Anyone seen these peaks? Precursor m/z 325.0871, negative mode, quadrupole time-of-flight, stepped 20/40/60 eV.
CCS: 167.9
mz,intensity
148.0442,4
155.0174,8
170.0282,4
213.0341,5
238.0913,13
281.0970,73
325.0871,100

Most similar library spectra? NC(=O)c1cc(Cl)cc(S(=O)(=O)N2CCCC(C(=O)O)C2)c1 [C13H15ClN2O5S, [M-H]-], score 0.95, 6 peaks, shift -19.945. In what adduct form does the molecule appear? [M-H]-. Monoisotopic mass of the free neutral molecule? 326.0936. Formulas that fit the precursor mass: C14H16ClFN4O2 (-0.6 ppm), C14H18N2O5S (+2.3 ppm), C12H20FO7P (+4.0 ppm), C17H14F4O2 (+4.2 ppm), C12H17F3N2O3S (+9.7 ppm); 75 CHNOPSFCl formulas within 10 ppm. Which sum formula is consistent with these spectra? C14H18N2O5S. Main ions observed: 281.0970 C13H17N2O3S-; 238.0913 C12H16NO2S-; 155.0174 C7H7O2S-. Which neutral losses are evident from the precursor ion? CO2 (carbon dioxide) to 281.0970. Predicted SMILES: Cc1ccc(S(=O)(=O)N2CCCC(C(=O)O)C2)cc1C(N)=O.
